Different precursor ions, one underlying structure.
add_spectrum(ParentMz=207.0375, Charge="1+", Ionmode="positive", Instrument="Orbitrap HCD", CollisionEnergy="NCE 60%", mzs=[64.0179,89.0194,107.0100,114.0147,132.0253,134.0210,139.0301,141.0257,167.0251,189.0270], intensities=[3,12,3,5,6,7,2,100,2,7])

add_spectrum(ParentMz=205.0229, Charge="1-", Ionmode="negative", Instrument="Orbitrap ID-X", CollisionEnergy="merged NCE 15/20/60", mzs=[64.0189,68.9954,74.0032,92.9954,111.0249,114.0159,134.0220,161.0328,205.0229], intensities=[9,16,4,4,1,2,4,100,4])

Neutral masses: 206.0302 from 207.0375 as [M+H]+, 206.0302 from 205.0229 as [M-H]-.
Q: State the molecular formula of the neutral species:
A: C7H5F3N2O2
Q: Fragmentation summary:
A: from the [M-H]- precursor, 161.0328 C6H4F3N2-, 74.0032 C5N-, 68.9954 CF3-
Q: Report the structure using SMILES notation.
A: Nc1nccc(C(F)(F)F)c1C(=O)O
Q: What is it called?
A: 2-AMINO-4-(TRIFLUOROMETHYL)NICOTINIC ACID
